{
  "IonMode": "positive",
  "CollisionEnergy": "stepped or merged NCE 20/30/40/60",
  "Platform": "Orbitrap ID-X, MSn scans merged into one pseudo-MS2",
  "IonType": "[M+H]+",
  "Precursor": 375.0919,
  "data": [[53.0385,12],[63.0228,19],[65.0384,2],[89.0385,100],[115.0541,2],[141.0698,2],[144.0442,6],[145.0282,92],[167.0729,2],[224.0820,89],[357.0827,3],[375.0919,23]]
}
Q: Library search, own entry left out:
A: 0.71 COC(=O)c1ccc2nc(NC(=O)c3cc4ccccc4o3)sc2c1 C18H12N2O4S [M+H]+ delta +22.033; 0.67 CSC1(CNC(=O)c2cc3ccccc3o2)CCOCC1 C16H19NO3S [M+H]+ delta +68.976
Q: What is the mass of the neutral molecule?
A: 374.0837
Q: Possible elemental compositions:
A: C11H20ClF5N2O2S (-2.1 ppm), C20H14N4O2S (+2.3 ppm), C13H18ClF3N2O5 (-2.7 ppm), C16H22O6S2 (-3.1 ppm); 76 CHNOPSFCl formulas within 5 ppm
Q: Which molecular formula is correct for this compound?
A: C20H14N4O2S
Q: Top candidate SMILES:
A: Cc1cc(NC(=O)c2cc3ccccc3o2)n(-c2nc3ccccc3s2)n1
